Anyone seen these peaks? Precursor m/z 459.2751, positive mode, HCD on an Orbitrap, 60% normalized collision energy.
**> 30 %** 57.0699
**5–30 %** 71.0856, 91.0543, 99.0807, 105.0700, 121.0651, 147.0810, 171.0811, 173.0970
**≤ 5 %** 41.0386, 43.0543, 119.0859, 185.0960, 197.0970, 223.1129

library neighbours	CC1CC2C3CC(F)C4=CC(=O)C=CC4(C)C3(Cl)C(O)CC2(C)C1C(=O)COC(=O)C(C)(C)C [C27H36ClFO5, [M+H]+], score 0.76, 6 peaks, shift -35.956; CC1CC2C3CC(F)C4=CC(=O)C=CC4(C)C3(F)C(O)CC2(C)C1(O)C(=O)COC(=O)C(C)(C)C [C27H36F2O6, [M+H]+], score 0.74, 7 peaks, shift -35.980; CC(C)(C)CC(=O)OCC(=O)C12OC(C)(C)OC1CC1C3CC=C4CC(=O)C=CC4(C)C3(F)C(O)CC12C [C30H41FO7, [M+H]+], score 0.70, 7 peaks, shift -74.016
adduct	[M+H]+
formula	C27H38O6
class	Pregnane steroids
smiles	CC(C)(C)CC(=O)OCC(=O)C1(O)CCC2C3CCC4=CC(=O)C=CC4(C)C3C(O)CC21C
name	prednisolone tebutate
